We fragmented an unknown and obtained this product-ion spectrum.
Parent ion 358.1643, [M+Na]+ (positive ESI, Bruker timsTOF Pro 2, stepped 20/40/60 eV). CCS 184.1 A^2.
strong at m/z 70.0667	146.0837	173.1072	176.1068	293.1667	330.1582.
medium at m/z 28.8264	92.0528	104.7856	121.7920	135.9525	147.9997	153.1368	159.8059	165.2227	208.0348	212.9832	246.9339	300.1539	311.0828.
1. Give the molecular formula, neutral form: C19H21N5O
2. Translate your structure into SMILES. Cc1ccc(-n2nnnc2N2CCCOC(c3ccccc3)C2)cc1
